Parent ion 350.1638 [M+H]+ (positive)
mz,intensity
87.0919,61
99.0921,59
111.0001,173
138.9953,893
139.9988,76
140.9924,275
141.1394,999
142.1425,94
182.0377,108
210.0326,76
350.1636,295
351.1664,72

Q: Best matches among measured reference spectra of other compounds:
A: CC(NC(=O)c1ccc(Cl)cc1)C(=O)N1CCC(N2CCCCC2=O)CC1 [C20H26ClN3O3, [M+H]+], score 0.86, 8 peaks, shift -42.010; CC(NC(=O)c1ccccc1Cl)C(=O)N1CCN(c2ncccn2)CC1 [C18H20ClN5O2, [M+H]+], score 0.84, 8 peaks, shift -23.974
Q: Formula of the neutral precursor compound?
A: C18H24ClN3O2
Q: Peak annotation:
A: 210.0326 C10H9ClNO2+, 182.0377 C9H9ClNO+, 141.1394 C8H17N2+, 138.9953 C7H4ClO+, 111.0001 C6H4Cl+, 99.0921 C5H11N2+, 87.0919 C4H11N2+
Q: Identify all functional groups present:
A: amide; tertiary amine; benzene ring; piperazine; aryl chloride
Q: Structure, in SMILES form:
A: CC(NC(=O)c1ccc(Cl)cc1)C(=O)N1CCN(C2CCC2)CC1
Q: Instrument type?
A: Bruker timsTOF Pro 2
Q: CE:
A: stepped 20/40/60 eV
Q: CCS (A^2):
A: 181.5
